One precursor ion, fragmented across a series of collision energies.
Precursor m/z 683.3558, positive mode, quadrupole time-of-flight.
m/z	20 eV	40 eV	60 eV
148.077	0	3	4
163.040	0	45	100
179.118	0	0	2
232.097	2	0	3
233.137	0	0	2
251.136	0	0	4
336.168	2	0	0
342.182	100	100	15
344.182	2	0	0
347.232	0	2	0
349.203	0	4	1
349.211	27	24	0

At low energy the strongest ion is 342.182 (C19H24N3O3+), but at high energy 163.040 (C9H7O3+) outgrows it.
ADDUCT: [2M+H]+
FORMULA: C19H23N3O3
SMILES: Cc1nn(C)c(C)c1C1CCCN1C(=O)c1cccc2c1OCCO2
